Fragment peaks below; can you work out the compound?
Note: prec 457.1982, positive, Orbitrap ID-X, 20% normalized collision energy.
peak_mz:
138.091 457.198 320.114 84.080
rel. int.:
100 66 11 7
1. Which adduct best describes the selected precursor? [M+H]+
2. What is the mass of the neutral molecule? 456.1910
3. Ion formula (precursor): C25H25N6O3+
4. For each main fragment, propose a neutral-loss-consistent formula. 320.114 C17H14N5O2+; 138.091 C8H12NO+; 84.080 C5H10N+
5. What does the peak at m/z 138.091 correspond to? C8H12NO+
6. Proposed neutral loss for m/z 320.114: C8H11NO
7. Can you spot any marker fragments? 84.080 = tetrahydropyridinium (piperidine type)
8. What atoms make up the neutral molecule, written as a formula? C25H24N6O3
9. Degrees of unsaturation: 17
10. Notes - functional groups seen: amide, benzene ring, piperidine, imidazole, pyrimidine
11. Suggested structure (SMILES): C=CC(=O)N1CCCC(n2c(=O)n(-c3ccc(Oc4ccccc4)cc3)c3c(N)ncnc32)C1
